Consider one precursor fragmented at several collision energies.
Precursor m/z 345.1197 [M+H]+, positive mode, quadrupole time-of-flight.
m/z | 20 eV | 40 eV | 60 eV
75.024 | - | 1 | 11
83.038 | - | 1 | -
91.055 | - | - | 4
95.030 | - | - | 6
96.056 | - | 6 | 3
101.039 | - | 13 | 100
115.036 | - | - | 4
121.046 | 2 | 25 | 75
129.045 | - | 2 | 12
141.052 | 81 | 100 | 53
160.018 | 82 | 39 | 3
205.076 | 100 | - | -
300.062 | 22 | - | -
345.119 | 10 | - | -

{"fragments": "300.062 C12H12F2N3O2S+; 141.052 C8H7F2+", "formula": "C14H18F2N4O2S", "smiles": "CC(c1ccc(F)cc1F)n1cc(CCS(=O)(=O)N(C)C)nn1"}
